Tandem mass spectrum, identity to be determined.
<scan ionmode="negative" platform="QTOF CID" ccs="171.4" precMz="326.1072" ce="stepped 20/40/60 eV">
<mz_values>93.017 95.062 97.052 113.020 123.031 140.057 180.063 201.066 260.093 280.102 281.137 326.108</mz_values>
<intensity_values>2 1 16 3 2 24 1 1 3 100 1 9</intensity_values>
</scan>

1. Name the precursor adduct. [M+HCOO]-
2. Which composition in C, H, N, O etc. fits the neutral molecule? C12H13F2N5O
3. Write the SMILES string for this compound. CC(c1ccc(F)c(F)c1)n1cc(CNC(N)=O)nn1
